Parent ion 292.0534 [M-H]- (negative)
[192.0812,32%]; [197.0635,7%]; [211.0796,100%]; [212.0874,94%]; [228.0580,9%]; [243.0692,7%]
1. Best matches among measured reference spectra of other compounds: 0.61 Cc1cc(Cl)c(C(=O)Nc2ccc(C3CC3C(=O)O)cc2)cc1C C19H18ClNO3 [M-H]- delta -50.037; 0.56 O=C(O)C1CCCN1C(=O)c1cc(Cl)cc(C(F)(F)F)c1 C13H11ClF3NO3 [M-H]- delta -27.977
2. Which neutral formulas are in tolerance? C9H8FN9S (-0.2 ppm), C9H13F5NO2P (+0.9 ppm), C14H13FNO3P (-3.5 ppm), C15H13ClFNO2 (-4.1 ppm); 24 CHNOPSFCl formulas within 5 ppm
3. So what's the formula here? C15H13ClFNO2
4. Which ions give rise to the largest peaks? 243.0692 C14H10FNO2-; 228.0580 C14H11ClN-; 212.0874 C14H11FN-; 211.0796 C14H10FN-; 197.0635 C13H8FN-; 192.0812 C14H10N-
5. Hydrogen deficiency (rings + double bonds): 9
6. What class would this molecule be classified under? Benzene and substituted derivatives / Toluenes
7. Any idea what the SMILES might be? Cc1ccc(Nc2c(F)cccc2Cl)c(CC(=O)O)c1
8. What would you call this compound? Lumiracoxib
9. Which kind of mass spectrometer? Orbitrap ID-X
10. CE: 60% (normalized)
